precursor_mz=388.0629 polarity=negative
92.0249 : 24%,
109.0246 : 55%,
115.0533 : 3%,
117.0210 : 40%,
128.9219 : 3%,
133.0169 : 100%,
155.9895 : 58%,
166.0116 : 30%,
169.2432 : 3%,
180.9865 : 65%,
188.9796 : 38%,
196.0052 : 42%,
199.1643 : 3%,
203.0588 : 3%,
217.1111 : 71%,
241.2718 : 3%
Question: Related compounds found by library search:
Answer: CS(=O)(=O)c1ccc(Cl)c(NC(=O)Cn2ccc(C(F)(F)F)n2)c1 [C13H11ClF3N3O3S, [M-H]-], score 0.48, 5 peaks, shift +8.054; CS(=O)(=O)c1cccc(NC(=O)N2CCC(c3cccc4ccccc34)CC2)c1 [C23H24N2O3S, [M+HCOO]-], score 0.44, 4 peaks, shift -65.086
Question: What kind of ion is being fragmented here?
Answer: [M-H]-
Question: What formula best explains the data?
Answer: C16H20ClNO6S
Question: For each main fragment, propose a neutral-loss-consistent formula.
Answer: 217.1111 C13H15NO2-, 188.9796 C7H6ClO2S-, 133.0169 C7H3NO2-
Question: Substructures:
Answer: carboxylic acid, amide, sulfone, benzene ring, aryl chloride
Question: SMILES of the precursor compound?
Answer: CS(=O)(=O)c1ccc(Cl)c(C(=O)N(CCC(=O)O)C2CCOCC2)c1
Question: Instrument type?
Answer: Bruker timsTOF Pro 2
Question: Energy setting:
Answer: 60 eV
Question: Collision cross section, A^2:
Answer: 184.2
